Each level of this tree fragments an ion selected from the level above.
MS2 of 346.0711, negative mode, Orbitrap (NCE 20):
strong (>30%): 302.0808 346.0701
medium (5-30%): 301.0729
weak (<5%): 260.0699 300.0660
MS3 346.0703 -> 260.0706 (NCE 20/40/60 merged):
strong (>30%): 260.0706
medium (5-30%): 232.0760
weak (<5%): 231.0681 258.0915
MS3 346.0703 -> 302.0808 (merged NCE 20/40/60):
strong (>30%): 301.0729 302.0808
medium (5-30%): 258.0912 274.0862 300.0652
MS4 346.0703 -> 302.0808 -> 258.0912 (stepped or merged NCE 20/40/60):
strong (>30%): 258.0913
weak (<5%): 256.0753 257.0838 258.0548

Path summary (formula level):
C20H12NO5- -(CO2)-> C19H12NO3- -(CO2)-> C18H12NO-
Question: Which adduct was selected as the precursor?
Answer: [M-H]-
Question: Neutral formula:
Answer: C20H13NO5
Question: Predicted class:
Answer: Organoheterocyclic compounds > Benzopyrans > 1-benzopyrans
Question: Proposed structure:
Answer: C12(OC(=O)c3ccc(N)cc31)c1ccc(O)cc1Oc1cc(O)ccc12
Question: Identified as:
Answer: 6-Aminofluorescein
